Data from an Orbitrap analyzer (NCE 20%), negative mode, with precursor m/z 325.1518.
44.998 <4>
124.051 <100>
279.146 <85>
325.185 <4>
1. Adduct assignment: [M+HCOO]-
2. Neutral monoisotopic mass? 280.1535
3. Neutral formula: C13H20N4O3
4. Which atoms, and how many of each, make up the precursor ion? C14H21N4O5-
5. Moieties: methoxy; urea; pyrimidine
6. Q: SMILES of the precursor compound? COc1nccc(NC(=O)NC2CCOC(C)(C)C2)n1
7. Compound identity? 1-(2,2-dimethyloxan-4-yl)-3-(2-methoxypyrimidin-4-yl)urea
